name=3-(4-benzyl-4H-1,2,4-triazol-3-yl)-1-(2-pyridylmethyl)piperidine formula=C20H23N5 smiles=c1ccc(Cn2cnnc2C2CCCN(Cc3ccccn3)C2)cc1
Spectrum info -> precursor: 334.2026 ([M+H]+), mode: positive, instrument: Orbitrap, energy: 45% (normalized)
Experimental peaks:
BIG PEAKS (30-100%):
91.054
MID-SIZE PEAKS (5-30%):
150.090, 151.097, 226.134, 242.140, 255.160, 334.203
SMALL PEAKS (0-5%):
93.057, 135.091, 170.096, 332.186
